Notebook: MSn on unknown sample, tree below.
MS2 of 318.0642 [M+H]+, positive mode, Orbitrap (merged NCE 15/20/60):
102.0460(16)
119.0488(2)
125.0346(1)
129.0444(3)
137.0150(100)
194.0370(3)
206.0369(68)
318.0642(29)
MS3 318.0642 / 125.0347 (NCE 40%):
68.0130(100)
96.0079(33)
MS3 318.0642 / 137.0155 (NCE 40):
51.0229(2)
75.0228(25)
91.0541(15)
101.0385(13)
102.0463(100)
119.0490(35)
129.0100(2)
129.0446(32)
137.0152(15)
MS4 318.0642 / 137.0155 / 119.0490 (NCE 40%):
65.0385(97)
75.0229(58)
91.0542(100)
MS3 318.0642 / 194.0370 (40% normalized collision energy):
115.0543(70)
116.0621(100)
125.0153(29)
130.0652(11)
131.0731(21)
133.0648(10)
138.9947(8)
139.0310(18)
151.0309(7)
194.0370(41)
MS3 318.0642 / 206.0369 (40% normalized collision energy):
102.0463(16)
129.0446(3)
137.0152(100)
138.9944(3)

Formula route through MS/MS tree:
C15H13ClN3O3+, minus C10H8ClNO gives C5H5N2O2+
C15H13ClN3O3+, minus C5H4N2O2 gives C10H9ClNO+
C15H13ClN3O3+, minus C4H4N2O2 gives C11H9ClNO+
Formula	C15H12ClN3O3
Smiles	c1cc(-c2oc(CNC(=O)c3cnco3)nc2C)ccc1Cl
